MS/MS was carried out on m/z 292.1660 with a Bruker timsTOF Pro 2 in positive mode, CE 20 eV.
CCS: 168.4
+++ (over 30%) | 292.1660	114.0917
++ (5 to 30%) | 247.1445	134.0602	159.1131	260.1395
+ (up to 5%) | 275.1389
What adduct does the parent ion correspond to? [M+H]+
Composition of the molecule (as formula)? C15H21N3O3
Write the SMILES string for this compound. COCC1(C(N)=O)CCCN1C(=O)Cc1cccnc1C
Can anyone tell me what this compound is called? 2-(methoxymethyl)-1-[2-(2-methylpyridin-3-yl)acetyl]pyrrolidine-2-carboxamide
